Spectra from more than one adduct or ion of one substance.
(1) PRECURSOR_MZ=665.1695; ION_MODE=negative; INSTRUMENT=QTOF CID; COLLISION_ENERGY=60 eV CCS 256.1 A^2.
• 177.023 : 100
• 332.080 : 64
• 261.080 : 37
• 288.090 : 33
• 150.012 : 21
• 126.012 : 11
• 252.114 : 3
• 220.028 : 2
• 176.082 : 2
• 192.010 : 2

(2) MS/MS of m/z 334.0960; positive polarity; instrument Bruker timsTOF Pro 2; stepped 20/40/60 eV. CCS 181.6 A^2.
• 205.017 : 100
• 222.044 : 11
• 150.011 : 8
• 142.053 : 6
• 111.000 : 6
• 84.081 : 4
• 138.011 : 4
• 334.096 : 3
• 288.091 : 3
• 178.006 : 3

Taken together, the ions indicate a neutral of 333.0884 from 665.1695 as [2M-H]-; 333.0887 from 334.0960 as [M+H]+.
Elemental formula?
C16H16ClN3O3
Formula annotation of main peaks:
from the [2M-H]- precursor, 288.090 C15H15ClN3O-; 252.114 C15H14N3O-; 177.023 C9H6ClN2-
Which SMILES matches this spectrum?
CC(NC(=O)c1cnn(-c2cccc(Cl)c2)c1)(C(=O)O)C1CC1
